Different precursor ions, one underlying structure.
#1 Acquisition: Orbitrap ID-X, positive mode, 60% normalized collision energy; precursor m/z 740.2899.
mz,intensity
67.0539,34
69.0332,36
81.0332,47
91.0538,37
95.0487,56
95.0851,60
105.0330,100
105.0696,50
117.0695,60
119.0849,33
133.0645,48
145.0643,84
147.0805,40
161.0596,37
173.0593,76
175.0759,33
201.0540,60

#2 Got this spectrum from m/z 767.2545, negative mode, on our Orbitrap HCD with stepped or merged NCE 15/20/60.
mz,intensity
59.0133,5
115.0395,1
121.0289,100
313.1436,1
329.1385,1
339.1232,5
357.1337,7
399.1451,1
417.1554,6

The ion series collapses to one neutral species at 722.2561 from 740.2899 as [M+NH4]+, 722.2563 from 767.2545 as [M+HCOO]-.
What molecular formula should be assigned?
C38H42O14
Major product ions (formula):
from the [M+HCOO]- precursor, 121.0289 C7H5O2-, 59.0133 C2H3O2-
State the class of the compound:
Carboxylic acids and derivatives
Structural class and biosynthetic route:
Terpenoids > Diterpenoids > Jatrophane diterpenoids
Please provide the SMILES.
C=C1C(OC(=O)c2ccccc2)C(O)C(=O)C(C)(C)C2OC2C(C)C(=O)C2(OC(C)=O)C(C1OC(=O)c1ccccc1)C(OC(C)=O)C(C)(O)C2O
What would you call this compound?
Kansuinine B
